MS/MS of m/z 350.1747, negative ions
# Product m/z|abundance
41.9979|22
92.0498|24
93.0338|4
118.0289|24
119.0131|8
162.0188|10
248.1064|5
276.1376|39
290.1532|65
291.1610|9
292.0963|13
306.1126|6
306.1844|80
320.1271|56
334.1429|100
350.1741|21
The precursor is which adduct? [M-H]-
Formula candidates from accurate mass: C16H30ClNO5 (+2.1 ppm), C15H30NO6P (+2.6 ppm), C10H22F5N7O (+3.9 ppm), C22H25NO3 (-4.2 ppm); 22 CHNOPSFCl formulas within 5 ppm
What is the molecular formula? C22H25NO3
Loss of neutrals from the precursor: CO2 (carbon dioxide) to 306.1844
Structural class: Benzenoids > Benzene and substituted derivatives > Anilides
Annotated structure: CC1(C)CCC(C)(C)c2cc(C(=O)Nc3ccc(C(=O)O)cc3)ccc21
Instrument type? Orbitrap ID-X
Collision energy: NCE 60
